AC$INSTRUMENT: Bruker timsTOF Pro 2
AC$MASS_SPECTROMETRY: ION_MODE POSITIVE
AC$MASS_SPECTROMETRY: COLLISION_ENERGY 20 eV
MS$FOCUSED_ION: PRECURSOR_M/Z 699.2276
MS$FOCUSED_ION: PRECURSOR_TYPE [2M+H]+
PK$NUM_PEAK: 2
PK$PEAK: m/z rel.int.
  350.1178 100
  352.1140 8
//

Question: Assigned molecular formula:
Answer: C16H19N3O4S
Question: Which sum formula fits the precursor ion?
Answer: C32H39N6O8S2+
Question: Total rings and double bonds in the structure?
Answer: 9
